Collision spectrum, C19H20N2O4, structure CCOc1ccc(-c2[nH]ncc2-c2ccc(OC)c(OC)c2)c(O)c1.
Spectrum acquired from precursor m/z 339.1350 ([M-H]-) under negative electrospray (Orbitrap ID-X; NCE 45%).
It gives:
208.0634 / 4; 236.0586 / 6; 252.0528 / 2; 264.0547 / 2; 265.0979 / 2 (C16H13N2O2-); 267.0766 / 7 (C15H11N2O3-); 280.0484 / 11; 281.0577 / 2; 281.0933 / 5 (C16H13N2O3-); 282.1007 / 3 (C16H14N2O3-); 295.0723 / 24 (C16H11N2O4-); 309.0880 / 100 (C17H13N2O4-); 310.0959 / 34 (C17H14N2O4-); 323.1040 / 3 (C18H15N2O4-); 324.1116 / 12 (C18H16N2O4-); 339.1344 / 2 (C19H19N2O4-)
